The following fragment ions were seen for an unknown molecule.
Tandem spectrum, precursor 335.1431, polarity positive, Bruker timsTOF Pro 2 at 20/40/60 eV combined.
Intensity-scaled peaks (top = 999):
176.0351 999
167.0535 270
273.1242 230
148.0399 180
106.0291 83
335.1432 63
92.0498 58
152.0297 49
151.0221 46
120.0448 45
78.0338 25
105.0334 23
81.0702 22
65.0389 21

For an [M+H]+ ion, the uncharged species has mass 335.1431 - 1.0073 = 334.1358 Da.
Taking C17H22N2O3S from the 63 candidates at 10 ppm (+2.1 ppm error, RDBE 8).
Interpretation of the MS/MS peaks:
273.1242 C15H17N2O3+, loss of C2H6S
176.0351 C9H6NO3+, loss of C8H17NS
167.0535 C9H11OS+, loss of C8H12N2O2
148.0399 C8H6NO2+, loss of C9H17NOS
106.0291 C6H4NO+, loss of C11H19NO2S
Fragment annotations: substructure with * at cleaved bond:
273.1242 *C1CCCCN(C(=O)c2ccc3c(c2)OCC(=O)N3)C1
176.0351 *C(=O)c1ccc2c(c1)OCC(=O)N2
148.0399 *c1ccc2c(c1)OCC(=O)N2
Assigned: 7-[3-(ethylsulfanyl)azepane-1-carbonyl]-3,4-dihydro-2H-1,4-benzoxazin-3-one / C17H22N2O3S / CCSC1CCCCN(C(=O)c2ccc3c(c2)OCC(=O)N3)C1
